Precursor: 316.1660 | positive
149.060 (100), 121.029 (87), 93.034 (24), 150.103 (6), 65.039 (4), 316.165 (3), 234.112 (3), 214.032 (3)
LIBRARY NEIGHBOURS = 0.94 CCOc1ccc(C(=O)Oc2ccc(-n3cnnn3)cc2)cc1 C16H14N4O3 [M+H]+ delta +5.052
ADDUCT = [M+H]+
CANDIDATE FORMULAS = C9H23ClFN7O2 (+0.5 ppm), C10H21N9OS (-0.8 ppm), C17H21N3O3 (+1.4 ppm); 34 CHNOPSFCl formulas within 10 ppm
FORMULA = C17H21N3O3
SMILES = CCOc1ccc(C(=O)NC2CCOC2c2cnn(C)c2)cc1
NAME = 4-ethoxy-N-[(2R,3S)-2-(1-methyl-1H-pyrazol-4-yl)oxolan-3-yl]benzamide
INSTRUMENT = Bruker timsTOF Pro 2
COLLISION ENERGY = stepped 20/40/60 eV
CCS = 181.6
